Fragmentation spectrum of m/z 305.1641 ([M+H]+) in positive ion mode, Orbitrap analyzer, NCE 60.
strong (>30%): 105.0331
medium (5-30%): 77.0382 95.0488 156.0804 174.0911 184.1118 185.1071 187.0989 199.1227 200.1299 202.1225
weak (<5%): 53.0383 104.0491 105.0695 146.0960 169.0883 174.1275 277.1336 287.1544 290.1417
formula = C20H20N2O
groups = amide, benzene ring, indole
smiles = Cc1c(C)n2c3c(cc(NC(=O)c4ccccc4)cc13)CCC2
